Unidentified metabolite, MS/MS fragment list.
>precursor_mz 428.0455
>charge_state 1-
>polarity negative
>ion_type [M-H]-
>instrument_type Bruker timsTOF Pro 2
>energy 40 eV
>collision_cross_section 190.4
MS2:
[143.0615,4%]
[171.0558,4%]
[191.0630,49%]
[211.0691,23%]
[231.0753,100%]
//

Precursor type [M-H]-; M(neutral) = 428.0455 + 1.0073 = 429.0528 Da.
286 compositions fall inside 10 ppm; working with C18H15ClF3N3O2S (+0.5 ppm; RDBE 11).
How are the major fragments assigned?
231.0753 C10H10F3N2O-, loss of C8H4ClNOS
211.0691 C10H9F2N2O-, loss of C8H5ClFNOS
143.0615 C9H7N2-, loss of C9H7ClF3NO2S
Observed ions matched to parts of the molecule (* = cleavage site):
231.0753 *Nc1cc(C(=O)NCC(F)(F)F)ccc1C
Output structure Cc1ccc(C(=O)NCC(F)(F)F)cc1NCc1cnoc1-c1ccc(Cl)s1, formula C18H15ClF3N3O2S.
